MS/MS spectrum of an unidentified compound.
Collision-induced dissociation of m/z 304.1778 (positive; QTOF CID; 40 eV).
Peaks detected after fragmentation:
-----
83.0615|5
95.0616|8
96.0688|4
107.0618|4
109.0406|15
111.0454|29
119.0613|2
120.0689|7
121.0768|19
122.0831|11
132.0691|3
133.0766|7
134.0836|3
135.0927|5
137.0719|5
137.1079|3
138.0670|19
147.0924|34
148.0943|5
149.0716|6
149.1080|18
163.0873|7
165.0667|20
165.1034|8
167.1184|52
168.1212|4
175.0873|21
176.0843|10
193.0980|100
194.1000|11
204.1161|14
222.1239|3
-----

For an [M+H]+ ion, the uncharged species has mass 304.1778 - 1.0073 = 303.1705 Da.
At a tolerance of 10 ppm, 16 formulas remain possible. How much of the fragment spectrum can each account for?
C12H22FN5O3 -0.5 ppm, 50%
C13H26N3O3P -2.2 ppm, 50%
C15H21N5O2 +3.3 ppm, 93%
C10H22ClN9 +6.1 ppm, 77%
C12H25N5O2S -7.8 ppm, 50%
Discriminating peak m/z 111.0454: C15H21N5O2 explains as C6H7O2+; C10H22ClN9 has no candidate.
C15H21N5O2 accounts for the largest share of fragment intensity and is selected (+3.3 ppm, RDBE 8).
Product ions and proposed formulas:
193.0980 C10H13N2O2+, loss of C5H9N3
175.0873 C10H11N2O+, loss of C5H11N3O
167.1184 C9H15N2O+, loss of C6H7N3O
165.0667 C8H9N2O2+, loss of C7H13N3
147.0924 C9H11N2+, loss of C6H11N3O2
138.0670 C6H8N3O+, loss of C9H14N2O
111.0454 C6H7O2+, loss of C9H15N5
Fragments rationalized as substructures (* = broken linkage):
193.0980 *C(=O)C1CCCOC1c1nccn1C
167.1184 *C1CCCOC1c1nccn1C
138.0670 *C(=O)Nc1cc(C)n(C)n1
111.0454 *C(=O)C1CCCOC1*
The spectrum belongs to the C15H21N5O2 compound Cc1cc(NC(=O)C2CCCOC2c2nccn2C)nn1C.
